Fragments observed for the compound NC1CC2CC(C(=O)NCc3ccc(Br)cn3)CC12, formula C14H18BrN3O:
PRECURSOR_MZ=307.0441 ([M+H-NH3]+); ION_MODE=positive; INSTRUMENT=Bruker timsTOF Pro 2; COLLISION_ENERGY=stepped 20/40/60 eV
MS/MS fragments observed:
77.039 83
91.055 73
93.071 100
121.065 71
169.960 95
186.987 86
212.966 15
307.044 80
